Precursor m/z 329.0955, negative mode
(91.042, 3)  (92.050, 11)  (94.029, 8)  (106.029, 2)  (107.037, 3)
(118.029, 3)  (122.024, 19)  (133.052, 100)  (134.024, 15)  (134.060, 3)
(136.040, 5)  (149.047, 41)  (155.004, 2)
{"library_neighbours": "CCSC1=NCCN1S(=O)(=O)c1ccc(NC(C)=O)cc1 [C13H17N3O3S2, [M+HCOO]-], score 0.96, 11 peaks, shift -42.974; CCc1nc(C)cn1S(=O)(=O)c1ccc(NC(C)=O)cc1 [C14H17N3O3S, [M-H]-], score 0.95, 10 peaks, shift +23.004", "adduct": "[M-H]-", "neutral_mass": "330.1038", "formula": "C17H18N2O3S", "fragments": "133.052 C8H7NO-, 92.050 C6H6N-, 91.042 C6H5N-", "smiles": "O=S(=O)(c1ccc(NC(C)=O)cc1)N1CCc2ccccc2C1", "instrument": "Orbitrap ID-X", "collision_energy": "60% (normalized)"}
